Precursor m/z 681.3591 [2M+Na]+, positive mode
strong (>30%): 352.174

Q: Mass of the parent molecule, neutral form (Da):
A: 329.1852
Q: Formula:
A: C17H23N5O2
Q: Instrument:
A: Bruker timsTOF Pro 2
Q: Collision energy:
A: 40 eV
Q: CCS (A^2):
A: 252.3
